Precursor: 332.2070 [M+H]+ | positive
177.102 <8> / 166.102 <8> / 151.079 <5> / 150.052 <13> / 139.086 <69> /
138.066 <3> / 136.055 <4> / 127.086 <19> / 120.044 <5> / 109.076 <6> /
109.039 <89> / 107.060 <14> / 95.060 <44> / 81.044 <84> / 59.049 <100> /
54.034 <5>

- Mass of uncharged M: 331.2008
- What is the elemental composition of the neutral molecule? C17H25N5O2
- What's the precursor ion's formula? C17H26N5O2+
- Exercise: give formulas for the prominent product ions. 109.039 C5H5N2O+; 81.044 C4H5N2+; 59.049 C3H7O+
- Structure, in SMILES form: COCCn1cc(CNC(=O)c2cnn(C3CCCC3)c2C)cn1
- Compound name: 1-cyclopentyl-N-{[1-(2-methoxyethyl)-1H-pyrazol-4-yl]methyl}-5-methyl-1H-pyrazole-4-carboxamide
- MS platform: Orbitrap ID-X
- Which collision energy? NCE 60
